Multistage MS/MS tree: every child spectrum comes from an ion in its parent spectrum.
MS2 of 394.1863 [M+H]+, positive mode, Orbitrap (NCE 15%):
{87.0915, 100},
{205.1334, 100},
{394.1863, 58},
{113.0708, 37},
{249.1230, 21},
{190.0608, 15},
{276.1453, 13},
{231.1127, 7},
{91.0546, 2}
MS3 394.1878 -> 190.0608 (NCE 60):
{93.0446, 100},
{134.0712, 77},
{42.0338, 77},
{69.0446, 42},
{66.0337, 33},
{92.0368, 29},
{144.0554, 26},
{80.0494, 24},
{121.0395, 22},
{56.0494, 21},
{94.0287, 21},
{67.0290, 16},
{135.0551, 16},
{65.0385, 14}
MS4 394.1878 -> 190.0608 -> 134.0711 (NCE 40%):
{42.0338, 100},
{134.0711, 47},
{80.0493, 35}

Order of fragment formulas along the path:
C21H24N5O3+ -(C12H16N2O)-> C9H8N3O2+ -(C2O2)-> C7H8N3+
Best-fit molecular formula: C21H23N5O3
Resolved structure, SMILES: Cn1cc(NC(=O)N2CCN(C(=O)Cc3ccccc3)CC2)c(-c2ccco2)n1
